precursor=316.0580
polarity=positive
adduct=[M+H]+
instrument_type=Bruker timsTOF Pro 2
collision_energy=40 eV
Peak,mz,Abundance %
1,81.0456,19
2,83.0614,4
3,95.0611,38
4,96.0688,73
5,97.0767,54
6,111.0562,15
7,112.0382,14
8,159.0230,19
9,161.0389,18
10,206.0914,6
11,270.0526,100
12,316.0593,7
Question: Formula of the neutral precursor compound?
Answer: C9H12F3N3O4S
Question: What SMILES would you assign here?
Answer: Cc1cnn(C)c1S(=O)(=O)NC(CC(F)(F)F)C(=O)O
Question: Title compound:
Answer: 2-(1,4-dimethyl-1H-pyrazole-5-sulfonamido)-4,4,4-trifluorobutanoic acid
